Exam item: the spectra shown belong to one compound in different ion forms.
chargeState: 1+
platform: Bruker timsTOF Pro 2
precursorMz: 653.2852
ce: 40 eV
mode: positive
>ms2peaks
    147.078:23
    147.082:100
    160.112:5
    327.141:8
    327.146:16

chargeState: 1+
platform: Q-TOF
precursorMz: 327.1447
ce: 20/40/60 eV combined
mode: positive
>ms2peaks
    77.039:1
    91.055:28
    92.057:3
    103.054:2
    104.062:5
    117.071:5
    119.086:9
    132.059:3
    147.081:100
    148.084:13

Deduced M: 326.1390 from 653.2852 as [2M+H]+; 326.1374 from 327.1447 as [M+H]+.
Formula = C17H18N4O3
Fragments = from the [2M+H]+ precursor, 327.146 C17H19N4O3+, 160.112 C11H14N+, 147.082 C10H11O+
Smiles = CC(C)c1ccc(C(=O)NCCn2cc(C#N)c(=O)[nH]c2=O)cc1
Name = N-[2-(5-cyano-2,4-dioxo-1,2,3,4-tetrahydropyrimidin-1-yl)ethyl]-4-(propan-2-yl)benzamide
